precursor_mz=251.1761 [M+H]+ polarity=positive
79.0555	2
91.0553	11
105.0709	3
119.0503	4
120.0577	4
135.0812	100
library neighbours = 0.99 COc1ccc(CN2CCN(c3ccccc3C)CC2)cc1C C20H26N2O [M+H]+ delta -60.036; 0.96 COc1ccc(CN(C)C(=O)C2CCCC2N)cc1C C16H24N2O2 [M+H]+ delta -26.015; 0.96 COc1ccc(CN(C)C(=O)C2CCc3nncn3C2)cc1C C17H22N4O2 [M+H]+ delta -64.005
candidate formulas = C14H22N2O2 (+2.8 ppm), C12H27O3P (-3.8 ppm), C7H19FN8O (+8.9 ppm); 7 CHNOPSFCl formulas within 10 ppm
formula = C14H22N2O2
fragments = 135.0812 C9H11O+; 120.0577 C8H8O+; 91.0553 C7H7+
smiles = CN(Cc1ccc(OC)c(C)c1)C(=O)CCCN
instrument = Bruker timsTOF Pro 2
collision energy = 40 eV
ccs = 167.3
